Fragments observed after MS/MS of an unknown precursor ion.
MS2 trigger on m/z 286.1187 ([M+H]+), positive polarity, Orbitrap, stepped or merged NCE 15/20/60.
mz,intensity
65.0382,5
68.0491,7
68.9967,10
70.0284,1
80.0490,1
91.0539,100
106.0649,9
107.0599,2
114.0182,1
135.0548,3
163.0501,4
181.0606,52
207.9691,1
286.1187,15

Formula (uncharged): C15H15N3O3. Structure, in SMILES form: O=C(NOCc1ccccc1)c1cnc(C2CC2)[nH]c1=O.
